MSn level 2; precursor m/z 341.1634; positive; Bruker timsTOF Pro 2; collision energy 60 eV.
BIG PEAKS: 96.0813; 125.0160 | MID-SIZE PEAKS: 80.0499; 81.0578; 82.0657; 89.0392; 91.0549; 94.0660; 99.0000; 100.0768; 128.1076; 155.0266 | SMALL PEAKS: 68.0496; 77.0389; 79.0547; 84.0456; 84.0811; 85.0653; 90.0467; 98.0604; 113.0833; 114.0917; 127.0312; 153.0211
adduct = [M+H]+
formula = C17H25ClN2O3
name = 2-(5-chloro-2-methoxyphenyl)-N-{[(2S,4S)-4-methoxy-1-methylpyrrolidin-2-yl]methyl}-N-methylacetamide
smiles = COc1ccc(Cl)cc1CC(=O)N(C)CC1CC(OC)CN1C
